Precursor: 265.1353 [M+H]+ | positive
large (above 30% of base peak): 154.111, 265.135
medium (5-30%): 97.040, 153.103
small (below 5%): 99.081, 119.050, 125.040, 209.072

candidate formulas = C14H17FN2O2 (+2.3 ppm), C9H18ClFN6 (+5.6 ppm), C9H17F5N2O (+7.3 ppm), C7H14F2N8O (+8.2 ppm), C9H20N4O3S (+9.1 ppm); 13 CHNOPSFCl formulas within 10 ppm
formula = C14H17FN2O2
fragments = 209.072 C10H10FN2O2+, 154.111 C8H14N2O+
rdbe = 7
groups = benzene ring, aryl fluoride
smiles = CC(C)(C)Cc1nnc(COc2ccccc2F)o1
name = 2-(2,2-dimethylpropyl)-5-[(2-fluorophenoxy)methyl]-1,3,4-oxadiazole
instrument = Bruker timsTOF Pro 2
collision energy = 20 eV
ccs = 159.8
